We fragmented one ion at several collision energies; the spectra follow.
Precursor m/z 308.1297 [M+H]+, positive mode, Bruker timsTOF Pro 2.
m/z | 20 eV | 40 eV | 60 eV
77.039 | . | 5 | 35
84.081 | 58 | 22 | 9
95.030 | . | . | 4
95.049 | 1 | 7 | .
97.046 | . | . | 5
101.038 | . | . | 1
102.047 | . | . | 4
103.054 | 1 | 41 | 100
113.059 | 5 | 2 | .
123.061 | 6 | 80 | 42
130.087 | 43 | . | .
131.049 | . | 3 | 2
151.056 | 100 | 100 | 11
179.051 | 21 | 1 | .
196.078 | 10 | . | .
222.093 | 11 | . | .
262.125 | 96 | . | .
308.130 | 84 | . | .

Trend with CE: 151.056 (C9H8FO+) dominant early, 103.054 (C8H7+) dominant late.
FORMULA: C16H18FNO4
SMILES: O=C(NC(CC1CC1)C(=O)O)C1COc2cc(F)ccc2C1
